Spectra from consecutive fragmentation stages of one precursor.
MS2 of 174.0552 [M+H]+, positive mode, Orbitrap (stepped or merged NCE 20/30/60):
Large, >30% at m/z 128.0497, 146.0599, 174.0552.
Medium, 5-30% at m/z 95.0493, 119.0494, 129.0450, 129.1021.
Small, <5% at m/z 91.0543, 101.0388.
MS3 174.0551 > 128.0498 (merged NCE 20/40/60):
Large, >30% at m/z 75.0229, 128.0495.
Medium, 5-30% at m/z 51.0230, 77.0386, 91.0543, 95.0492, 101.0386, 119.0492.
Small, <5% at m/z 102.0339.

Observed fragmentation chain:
C10H8NO2+ -(CH2O2)-> C9H6N+
{"formula": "C10H7NO2", "class": "Quinolines and derivatives / Quinoline carboxylic acids", "name": "Quinoline-2-carboxylic acid", "smiles": "c1cccc2ccc(C(=O)O)nc12"}
